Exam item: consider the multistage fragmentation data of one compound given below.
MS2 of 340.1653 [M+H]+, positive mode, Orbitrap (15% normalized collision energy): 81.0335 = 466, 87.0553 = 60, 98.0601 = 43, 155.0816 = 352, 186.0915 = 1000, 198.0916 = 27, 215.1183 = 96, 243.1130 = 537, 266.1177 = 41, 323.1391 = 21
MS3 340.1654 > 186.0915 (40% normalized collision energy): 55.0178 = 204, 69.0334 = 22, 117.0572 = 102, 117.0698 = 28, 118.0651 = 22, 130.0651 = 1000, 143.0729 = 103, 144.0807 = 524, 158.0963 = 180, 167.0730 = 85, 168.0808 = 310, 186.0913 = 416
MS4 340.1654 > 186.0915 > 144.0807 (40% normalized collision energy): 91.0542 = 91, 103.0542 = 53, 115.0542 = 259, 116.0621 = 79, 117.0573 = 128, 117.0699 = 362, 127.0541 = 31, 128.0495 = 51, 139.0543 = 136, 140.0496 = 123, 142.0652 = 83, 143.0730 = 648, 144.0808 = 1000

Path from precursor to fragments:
C19H22N3O3+ -(C7H10N2O2)-> C12H12NO+ -(C2H2O)-> C10H10N+
What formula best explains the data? C19H21N3O3
Structure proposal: O=C(CCCc1c[nH]c2ccccc12)NCC(=O)NCc1ccco1
